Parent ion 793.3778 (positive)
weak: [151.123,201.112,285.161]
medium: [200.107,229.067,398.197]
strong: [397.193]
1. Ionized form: [2M+H]+
2. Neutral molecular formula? C23H25FN2O3
3. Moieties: amide; lactam; benzene ring; piperidine; aryl fluoride
4. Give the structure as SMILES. O=C(c1cccc(COc2cccc(F)c2)c1)N1CCC(N2CCCC2=O)CC1
5. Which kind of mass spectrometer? Bruker timsTOF Pro 2
6. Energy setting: 40 eV
7. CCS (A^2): 266.1
